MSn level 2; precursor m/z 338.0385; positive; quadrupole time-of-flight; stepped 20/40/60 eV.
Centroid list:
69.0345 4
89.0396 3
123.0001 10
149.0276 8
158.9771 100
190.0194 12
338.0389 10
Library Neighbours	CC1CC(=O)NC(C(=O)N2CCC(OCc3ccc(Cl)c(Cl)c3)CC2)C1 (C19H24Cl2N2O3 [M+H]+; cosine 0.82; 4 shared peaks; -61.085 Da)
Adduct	[M+H]+
Neutral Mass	337.0306
Candidate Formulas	C12H8F5N3OS (+1.2 ppm), C10H18Cl2FNO4S (-1.6 ppm), C13H17Cl2NO3S (+1.8 ppm); 109 CHNOPSFCl formulas within 10 ppm
Formula	C13H17Cl2NO3S
Smiles	CC(CS(C)(=O)=O)C(=O)N(C)Cc1cccc(Cl)c1Cl
Name	N-[(2,3-dichlorophenyl)methyl]-3-methanesulfonyl-N,2-dimethylpropanamide
